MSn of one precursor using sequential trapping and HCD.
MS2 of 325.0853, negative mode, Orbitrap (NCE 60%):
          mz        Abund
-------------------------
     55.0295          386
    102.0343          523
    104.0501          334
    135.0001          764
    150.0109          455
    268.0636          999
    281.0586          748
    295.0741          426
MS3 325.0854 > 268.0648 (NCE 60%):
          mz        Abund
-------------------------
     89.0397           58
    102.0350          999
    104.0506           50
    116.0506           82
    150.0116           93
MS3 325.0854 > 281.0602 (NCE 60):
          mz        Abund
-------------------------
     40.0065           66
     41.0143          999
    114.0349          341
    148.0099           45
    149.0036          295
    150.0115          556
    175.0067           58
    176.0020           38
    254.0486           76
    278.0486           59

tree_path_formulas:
C17H14ClN4O- -(C2H3NO)-> C15H11ClN3-
C17H14ClN4O- -(C2H4O)-> C15H10ClN4-
What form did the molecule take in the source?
[M-H]-
Deduce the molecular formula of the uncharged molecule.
C17H15ClN4O
2D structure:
OCCNc1nc(-c2ccccc2)nnc1-c1ccc(Cl)cc1
